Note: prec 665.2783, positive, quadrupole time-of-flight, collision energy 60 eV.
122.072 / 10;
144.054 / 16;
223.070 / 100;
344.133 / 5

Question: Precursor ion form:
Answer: [2M+Na]+
Question: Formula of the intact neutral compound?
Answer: C14H19N5O4
Question: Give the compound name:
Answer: 2-[(pyrimidin-2-yl)amino]ethyl 2-(4-ethyl-2,3-dioxopiperazin-1-yl)acetate
Question: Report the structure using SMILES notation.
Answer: CCN1CCN(CC(=O)OCCNc2ncccn2)C(=O)C1=O
